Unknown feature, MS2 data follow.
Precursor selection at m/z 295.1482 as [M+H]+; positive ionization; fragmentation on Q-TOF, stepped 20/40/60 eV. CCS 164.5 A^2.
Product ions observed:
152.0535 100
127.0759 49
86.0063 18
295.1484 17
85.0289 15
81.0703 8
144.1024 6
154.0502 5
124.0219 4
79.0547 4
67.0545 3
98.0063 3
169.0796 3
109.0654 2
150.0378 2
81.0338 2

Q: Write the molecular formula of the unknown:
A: C15H22N2O2S
Q: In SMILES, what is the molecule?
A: O=C(CCC1CCCO1)NC1(c2nccs2)CCCC1
